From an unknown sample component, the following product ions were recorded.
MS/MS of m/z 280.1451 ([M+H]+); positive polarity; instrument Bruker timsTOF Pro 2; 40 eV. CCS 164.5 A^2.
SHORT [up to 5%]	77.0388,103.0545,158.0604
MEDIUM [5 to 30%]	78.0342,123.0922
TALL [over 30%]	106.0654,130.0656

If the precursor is [M+H]+, then M = 280.1451 - 1.0073 = 279.1378 Da.
Taking C17H17N3O from the 15 candidates at 10 ppm (+2.4 ppm error, RDBE 11).
Given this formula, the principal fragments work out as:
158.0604 C10H8NO+, loss of C7H10N2
130.0656 C9H8N+, loss of C8H10N2O; indolylmethyl (quinolinium)
123.0922 C7H11N2+, loss of C10H7NO
106.0654 C7H8N+, loss of C10H10N2O
78.0342 C5H4N+, loss of C12H14N2O
Matched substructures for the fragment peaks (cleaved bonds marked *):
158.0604 *C(=O)Cc1c[nH]c2ccccc12
130.0656 *Cc1c[nH]c2ccccc12
123.0922 *NC(C)c1ccccn1
106.0654 *C(C)c1ccccn1
This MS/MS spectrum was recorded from c1ccnc(C(C)NC(=O)Cc2c[nH]c3ccccc23)c1, which has the formula C17H17N3O.
